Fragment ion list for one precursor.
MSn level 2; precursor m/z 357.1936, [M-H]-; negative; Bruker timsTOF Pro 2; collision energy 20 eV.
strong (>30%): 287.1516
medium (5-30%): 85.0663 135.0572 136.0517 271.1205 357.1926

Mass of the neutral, [M-H]- basis: 357.1936 + 1.0073 = 358.2009 Da
Searched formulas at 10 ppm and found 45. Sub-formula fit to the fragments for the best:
C12H26N10OS -0.8 ppm, 100%
C19H26N4O3 +1.1 ppm, 100%
C14H27ClN8O +3.5 ppm, 100%
C17H31N2O4P -3.5 ppm, 100%
C15H22N10O +8.6 ppm, 100%
Fragments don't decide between C19H26N4O3 and C15H22N10O here. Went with C19H26N4O3 (+1.1 ppm, RDBE 9).
Subformula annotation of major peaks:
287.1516 C15H19N4O2-, loss of C4H6O
271.1205 C14H15N4O2-, loss of C5H10O
136.0517 C6H6N3O-, loss of C13H19NO2
135.0572 C7H7N2O-, loss of C12H18N2O2
85.0663 C5H9O-, loss of C14H16N4O2
Substructures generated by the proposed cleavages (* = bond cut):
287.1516 *CC(=O)NC1CCN(C(=O)c2cnc(C)cn2)C12CCC2
271.1205 *C(=O)NC1CCN(C(=O)c2cnc(C)cn2)C12CCC2
136.0517 *N(*)C(=O)c1cnc(C)cn1
85.0663 *CC1(O)CCC1
Assigned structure Cc1cnc(C(=O)N2CCC(NC(=O)CC3(O)CCC3)C23CCC3)cn1; molecular formula C19H26N4O3.
Stereochemistry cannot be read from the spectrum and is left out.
